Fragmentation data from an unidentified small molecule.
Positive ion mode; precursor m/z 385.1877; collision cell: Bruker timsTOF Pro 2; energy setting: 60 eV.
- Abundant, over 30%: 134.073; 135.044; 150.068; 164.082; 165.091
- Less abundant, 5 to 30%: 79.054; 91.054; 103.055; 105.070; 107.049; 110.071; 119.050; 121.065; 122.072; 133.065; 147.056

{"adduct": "[M+H]+", "neutral_mass": "384.1798", "precursor_ion": "C20H25N4O4+", "fragments": "165.091 C10H13O2+; 164.082 C8H10N3O+; 150.068 C7H8N3O+", "diagnostic_ions": "121.065 = methoxybenzyl", "formula": "C20H24N4O4", "rdbe": "11", "groups": "amide; lactam; methoxy; aniline nitrogen; benzene ring; pyridine", "smiles": "COc1ccc(CCN2CC(C(=O)Nc3ccc(N)nc3)CC2=O)cc1OC"}
